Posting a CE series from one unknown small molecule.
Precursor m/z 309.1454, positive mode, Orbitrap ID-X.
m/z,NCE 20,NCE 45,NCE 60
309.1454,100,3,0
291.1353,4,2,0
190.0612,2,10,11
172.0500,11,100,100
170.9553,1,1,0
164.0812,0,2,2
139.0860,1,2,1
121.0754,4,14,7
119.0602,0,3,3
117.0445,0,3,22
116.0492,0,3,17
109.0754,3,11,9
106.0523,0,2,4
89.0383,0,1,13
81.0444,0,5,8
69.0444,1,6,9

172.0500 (C9H6N3O+) becomes the base peak at high energy, while 309.1454 (C16H17N6O+) holds that role at low energy.
{"adduct": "[M+H]+", "formula": "C16H16N6O", "smiles": "O=C(c1cnn(-c2ccccc2)n1)N1CC(Cn2ccnc2)C1"}
